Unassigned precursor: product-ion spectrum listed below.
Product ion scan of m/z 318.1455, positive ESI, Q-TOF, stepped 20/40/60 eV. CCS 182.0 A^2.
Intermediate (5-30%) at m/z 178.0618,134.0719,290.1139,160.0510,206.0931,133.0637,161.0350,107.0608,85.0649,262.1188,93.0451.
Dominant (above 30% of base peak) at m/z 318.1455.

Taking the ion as [M+H]+, the neutral mass is 318.1455 - 1.0073 = 317.1382 Da.
How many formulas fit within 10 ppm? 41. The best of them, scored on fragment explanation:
C9H19N9O2S -0.1 ppm, 77%
C16H19N3O4 +2.1 ppm, 100%
C10H20N7O3P +5.4 ppm, 83%
The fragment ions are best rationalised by C16H19N3O4 (delta +2.1 ppm, RDBE 9).
Explaining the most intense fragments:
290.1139 C14H16N3O4+, loss of ethylene (C2H4)
206.0931 C10H12N3O2+, loss of C6H8O2
178.0618 C8H8N3O2+, loss of C8H12O2
161.0350 C8H5N2O2+, loss of C8H15NO2
160.0510 C8H6N3O+, loss of C8H14O3
134.0719 C7H8N3+, loss of C9H12O4
85.0649 C5H9O+, loss of C11H11N3O3
Which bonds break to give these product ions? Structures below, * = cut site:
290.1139 *OC(=O)c1cnn2ccc(NC(=O)C3CCCCO3)cc12
206.0931 *Nc1ccn2ncc(C(=O)OCC)c2c1
178.0618 *Nc1ccn2ncc(C(=O)O*)c2c1
161.0350 *OC(=O)c1cnn2ccc(*)cc12
The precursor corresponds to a C16H19N3O4 species with structure CCOC(=O)c1cnn2ccc(NC(=O)C3CCCCO3)cc12.
